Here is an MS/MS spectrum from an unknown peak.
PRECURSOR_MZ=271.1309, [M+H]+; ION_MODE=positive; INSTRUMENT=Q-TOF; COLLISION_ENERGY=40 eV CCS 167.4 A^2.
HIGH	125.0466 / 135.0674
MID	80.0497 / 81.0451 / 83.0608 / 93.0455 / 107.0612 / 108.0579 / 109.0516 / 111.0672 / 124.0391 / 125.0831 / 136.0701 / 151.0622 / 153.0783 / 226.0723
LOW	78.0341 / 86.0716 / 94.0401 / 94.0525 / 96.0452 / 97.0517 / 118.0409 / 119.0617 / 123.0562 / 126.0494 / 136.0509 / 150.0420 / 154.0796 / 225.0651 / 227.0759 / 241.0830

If [M+H]+ is correct, the neutral compound is 271.1309 - 1.0073 = 270.1236 Da.
Q: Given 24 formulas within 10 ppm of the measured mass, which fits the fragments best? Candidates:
C10H15FN6O2 -1.6 ppm, 91%
C13H14N6O +2.6 ppm, 96%
C11H19N4O2P -3.5 ppm, 87%
C10H18N6OS -9.8 ppm, 87%
best_formula=C13H14N6O ppm_error=+2.6 rdbe=10
Annotated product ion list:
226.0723 C11H8N5O+, loss of dimethylamine or ethylamine (C2H7N)
125.0831 C5H9N4+, loss of C8H6N2O
111.0672 C4H7N4+, loss of C9H8N2O
109.0516 C4H5N4+, loss of C9H10N2O
108.0579 C5H6N3+, loss of C8H9N3O
Parts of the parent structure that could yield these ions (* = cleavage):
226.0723 *c1n[nH]c(N)c1-c1nc(-c2ccccc2)no1
125.0831 *c1c(NCC)n[nH]c1N
111.0672 *CNc1n[nH]c(N)c1*
109.0516 *CNc1n[nH]c(N)c1*
Conclusion: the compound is CCNc1n[nH]c(N)c1-c1nc(-c2ccccc2)no1, formula C13H14N6O.
